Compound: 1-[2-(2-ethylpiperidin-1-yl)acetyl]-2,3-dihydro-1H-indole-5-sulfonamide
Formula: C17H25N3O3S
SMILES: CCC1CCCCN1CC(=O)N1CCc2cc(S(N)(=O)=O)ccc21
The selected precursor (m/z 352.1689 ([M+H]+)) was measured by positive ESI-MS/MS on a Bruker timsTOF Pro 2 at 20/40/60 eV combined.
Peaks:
# dominant [>30%]
126.128, 352.170
# intermediate [5-30%]
84.081, 98.097
# minor [<5%]
95.086, 211.054
CCS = 192.2
